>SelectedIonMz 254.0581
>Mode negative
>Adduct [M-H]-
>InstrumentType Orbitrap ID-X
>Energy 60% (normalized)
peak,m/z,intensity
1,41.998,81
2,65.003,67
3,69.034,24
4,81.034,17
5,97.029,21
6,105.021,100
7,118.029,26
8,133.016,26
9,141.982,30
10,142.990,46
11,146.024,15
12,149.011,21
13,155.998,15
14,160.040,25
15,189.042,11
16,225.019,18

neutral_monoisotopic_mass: 255.0662
PRECURSOR_FORMULA: C12H13ClNO3-
Major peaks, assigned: 142.990 C6H4ClO2-, 141.982 C6H3ClO2-, 133.016 C7H3NO2-, 65.003 C4HO-, 41.998 CNO-
Loss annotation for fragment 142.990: C6H9NO
So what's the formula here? C12H14ClNO3
2D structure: CCOc1cc(C(=O)NC2CC2)cc(Cl)c1O
